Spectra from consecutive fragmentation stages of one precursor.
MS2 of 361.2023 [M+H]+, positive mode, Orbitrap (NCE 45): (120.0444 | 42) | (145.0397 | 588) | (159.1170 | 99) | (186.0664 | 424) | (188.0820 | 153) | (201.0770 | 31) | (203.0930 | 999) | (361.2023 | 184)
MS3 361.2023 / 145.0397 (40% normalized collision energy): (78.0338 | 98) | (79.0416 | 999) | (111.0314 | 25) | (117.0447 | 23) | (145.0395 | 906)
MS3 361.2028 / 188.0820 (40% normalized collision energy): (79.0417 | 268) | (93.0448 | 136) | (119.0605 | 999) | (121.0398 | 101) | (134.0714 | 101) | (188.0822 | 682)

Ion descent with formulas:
C22H25N4O+, minus C12H15N gives C10H10N3O+
formula: C22H24N4O
smiles: Cc1c(C(=O)NC(C)c2ccc3c(c2)CCCC3)cnn1-c1ccncc1
